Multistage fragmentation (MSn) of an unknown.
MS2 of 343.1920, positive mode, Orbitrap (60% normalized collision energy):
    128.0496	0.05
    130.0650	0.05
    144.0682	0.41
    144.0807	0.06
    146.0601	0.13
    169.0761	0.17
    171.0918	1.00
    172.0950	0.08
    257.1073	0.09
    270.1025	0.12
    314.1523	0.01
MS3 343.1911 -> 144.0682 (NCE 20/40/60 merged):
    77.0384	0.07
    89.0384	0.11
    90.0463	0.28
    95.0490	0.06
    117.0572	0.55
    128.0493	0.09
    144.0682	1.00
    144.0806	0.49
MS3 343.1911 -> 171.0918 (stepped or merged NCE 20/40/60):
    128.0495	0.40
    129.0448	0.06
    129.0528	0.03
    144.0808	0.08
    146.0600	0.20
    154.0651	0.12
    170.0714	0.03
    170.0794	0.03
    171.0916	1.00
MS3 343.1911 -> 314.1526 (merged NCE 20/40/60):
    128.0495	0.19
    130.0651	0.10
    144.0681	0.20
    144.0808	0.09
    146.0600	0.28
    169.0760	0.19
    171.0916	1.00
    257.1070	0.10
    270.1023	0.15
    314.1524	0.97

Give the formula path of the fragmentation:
C22H23N4+ -(C13H15N2)-> C9H8N2+
C22H23N4+ -(C11H12N2)-> C11H11N2+
C22H23N4+ -(C2H5)-> C20H18N4+
Question: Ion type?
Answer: [M+H]+
Question: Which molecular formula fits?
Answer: C22H22N4
Question: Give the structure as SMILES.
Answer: CCn1c(=NN=c2ccc3ccccc3n2CC)ccc2ccccc21
